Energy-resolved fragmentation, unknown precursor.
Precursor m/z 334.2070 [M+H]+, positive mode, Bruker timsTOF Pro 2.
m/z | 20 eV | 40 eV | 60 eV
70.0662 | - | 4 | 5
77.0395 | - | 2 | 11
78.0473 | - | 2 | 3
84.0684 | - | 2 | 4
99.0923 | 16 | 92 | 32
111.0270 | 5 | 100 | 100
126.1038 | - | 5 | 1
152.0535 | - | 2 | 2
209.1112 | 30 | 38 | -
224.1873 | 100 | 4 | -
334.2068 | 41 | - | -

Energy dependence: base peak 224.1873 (C11H22N5+) at low CE -> 111.0270 (C6H7S+) at high CE.
Fragments	224.1873 C11H22N5+; 209.1112 C11H17N2S+; 111.0270 C6H7S+; 99.0923 C5H11N2+
Formula	C17H27N5S
Name	1-[(5-methyl-4-propyl-4H-1,2,4-triazol-3-yl)methyl]-4-[1-(thiophen-3-yl)ethyl]piperazine
Smiles	CCCn1c(C)nnc1CN1CCN(C(C)c2ccsc2)CC1
